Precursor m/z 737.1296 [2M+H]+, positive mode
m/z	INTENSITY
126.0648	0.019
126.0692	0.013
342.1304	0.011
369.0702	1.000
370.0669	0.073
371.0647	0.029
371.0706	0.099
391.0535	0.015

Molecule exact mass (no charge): 368.0613. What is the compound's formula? C14H16N4O4S2. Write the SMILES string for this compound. c1cn(C)c(=O)c(NC(=O)NC2CC(C)S(=O)(=O)c3sccc32)n1. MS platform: Bruker timsTOF Pro 2. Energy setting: 20 eV. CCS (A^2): 248.3.
